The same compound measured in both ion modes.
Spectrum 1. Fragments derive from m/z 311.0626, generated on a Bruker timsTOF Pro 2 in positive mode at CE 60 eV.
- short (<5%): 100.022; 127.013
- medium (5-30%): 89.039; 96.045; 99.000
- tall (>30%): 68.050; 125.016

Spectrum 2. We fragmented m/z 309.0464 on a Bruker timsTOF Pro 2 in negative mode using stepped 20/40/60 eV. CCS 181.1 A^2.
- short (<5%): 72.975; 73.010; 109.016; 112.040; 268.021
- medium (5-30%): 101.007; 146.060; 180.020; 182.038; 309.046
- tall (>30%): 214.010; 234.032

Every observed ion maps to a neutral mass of 310.0553 from 311.0626 as [M+H]+; 310.0537 from 309.0464 as [M-H]-.
- Identify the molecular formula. C14H15ClN2O2S
- Assign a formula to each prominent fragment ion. from the [M-H]- precursor, 214.010 C9H9ClNOS-; 182.038 C9H9ClNO-; 146.060 C9H8NO-; 101.007 C4H5OS-; 72.975 C2HOS-
- Best-matching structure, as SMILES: Cc1nocc1CSCC(=O)NCc1cccc(Cl)c1
